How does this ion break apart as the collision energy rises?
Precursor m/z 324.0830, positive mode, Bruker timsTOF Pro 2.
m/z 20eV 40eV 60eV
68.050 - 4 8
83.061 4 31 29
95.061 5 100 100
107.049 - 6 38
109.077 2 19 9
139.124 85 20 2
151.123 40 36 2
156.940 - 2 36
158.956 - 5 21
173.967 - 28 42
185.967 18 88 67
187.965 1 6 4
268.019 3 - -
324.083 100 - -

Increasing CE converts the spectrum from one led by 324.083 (C13H19BrN5+) to one led by 95.061 (C5H7N2+).
- What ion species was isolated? [M+H]+
- What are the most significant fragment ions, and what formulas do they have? 185.967 C5H5BrN3+, 173.967 C4H5BrN3+, 158.956 C4H4BrN2+, 156.940 C4H2BrN2+, 151.123 C9H15N2+, 139.124 C8H15N2+, 109.077 C6H9N2+, 107.049 C5H5N3+
- Elemental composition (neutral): C13H18BrN5
- In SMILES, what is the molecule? CCCCn1cc(CNc2ncc(Br)cn2)c(C)n1
